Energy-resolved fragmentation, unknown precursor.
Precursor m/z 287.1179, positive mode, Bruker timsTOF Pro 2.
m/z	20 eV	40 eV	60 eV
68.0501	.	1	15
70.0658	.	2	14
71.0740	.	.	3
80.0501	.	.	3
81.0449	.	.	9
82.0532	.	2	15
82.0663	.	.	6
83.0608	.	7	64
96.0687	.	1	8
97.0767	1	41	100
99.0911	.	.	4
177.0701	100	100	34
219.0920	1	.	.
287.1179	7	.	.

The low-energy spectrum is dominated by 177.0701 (C6H13N2O2S+), the high-energy spectrum by 97.0767 (C5H9N2+).
1. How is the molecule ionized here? [M+H]+
2. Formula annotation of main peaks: 177.0701 C6H13N2O2S+; 97.0767 C5H9N2+; 83.0608 C4H7N2+; 82.0532 C4H6N2+; 70.0658 C4H8N+; 68.0501 C4H6N+
3. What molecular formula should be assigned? C11H18N4O3S
4. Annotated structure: CS(=O)(=O)N1CCN(Cc2noc(C3CC3)n2)CC1
